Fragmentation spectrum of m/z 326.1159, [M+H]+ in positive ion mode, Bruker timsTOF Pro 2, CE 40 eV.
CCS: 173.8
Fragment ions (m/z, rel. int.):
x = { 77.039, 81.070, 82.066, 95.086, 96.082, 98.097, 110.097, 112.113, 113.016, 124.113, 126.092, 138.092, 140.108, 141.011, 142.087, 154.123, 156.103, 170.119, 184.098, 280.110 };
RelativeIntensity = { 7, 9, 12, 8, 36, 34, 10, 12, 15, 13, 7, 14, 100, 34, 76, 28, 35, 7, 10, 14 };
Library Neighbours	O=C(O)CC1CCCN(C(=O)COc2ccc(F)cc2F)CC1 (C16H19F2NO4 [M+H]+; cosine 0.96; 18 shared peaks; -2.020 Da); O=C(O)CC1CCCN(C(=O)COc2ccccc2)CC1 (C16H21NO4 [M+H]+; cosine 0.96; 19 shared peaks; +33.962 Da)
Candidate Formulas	C16H20ClNO4 (+1.7 ppm), C9H17ClF5N5 (-2.0 ppm), C12H18F3N3O2S (+4.4 ppm), C13H24ClNO4S (-8.7 ppm); 56 CHNOPSFCl formulas within 10 ppm
Formula	C16H20ClNO4
Groups	carboxylic acid; amide; benzene ring; aryl chloride
Smiles	O=C(O)CC1CCCN(C(=O)COc2ccccc2Cl)CC1
